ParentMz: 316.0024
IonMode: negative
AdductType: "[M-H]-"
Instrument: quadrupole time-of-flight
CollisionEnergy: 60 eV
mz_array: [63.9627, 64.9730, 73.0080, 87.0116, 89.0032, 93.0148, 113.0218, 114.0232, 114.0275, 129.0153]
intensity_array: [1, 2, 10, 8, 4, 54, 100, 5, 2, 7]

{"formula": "C13H10ClF2NO2S", "groups": "sulfonamide, benzene ring, aryl fluoride, aryl chloride", "smiles": "O=S(=O)(NCc1ccccc1Cl)c1ccc(F)c(F)c1"}
